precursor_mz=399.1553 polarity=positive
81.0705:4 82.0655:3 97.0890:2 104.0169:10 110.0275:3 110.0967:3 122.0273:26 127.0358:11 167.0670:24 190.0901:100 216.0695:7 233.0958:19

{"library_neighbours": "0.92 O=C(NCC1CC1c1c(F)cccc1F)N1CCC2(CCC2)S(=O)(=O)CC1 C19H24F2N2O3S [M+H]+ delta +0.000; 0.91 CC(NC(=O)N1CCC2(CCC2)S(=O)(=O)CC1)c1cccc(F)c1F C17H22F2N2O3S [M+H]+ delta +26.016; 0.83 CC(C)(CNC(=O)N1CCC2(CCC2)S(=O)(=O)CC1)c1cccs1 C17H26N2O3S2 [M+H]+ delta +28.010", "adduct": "[M+H]+", "candidate_formulas": "C19H24F2N2O3S (+1.1 ppm), C11H21ClF2N10O2 (-6.4 ppm), C21H23ClN4O2 (-7.4 ppm); 142 CHNOPSFCl formulas within 10 ppm", "formula": "C19H24F2N2O3S", "fragments": "216.0695 C9H14NO3S+, 190.0901 C8H16NO2S+, 167.0670 C10H9F2+, 127.0358 C7H5F2+, 122.0273 C3H8NO2S+, 110.0967 C7H12N+, 104.0169 C3H6NOS+, 81.0705 C6H9+", "smiles": "O=C(NC1CCCc2c(F)cc(F)cc21)N1CCC2(CCC2)S(=O)(=O)CC1", "instrument": "Bruker timsTOF Pro 2", "collision_energy": "stepped 20/40/60 eV", "ccs": "187.7"}
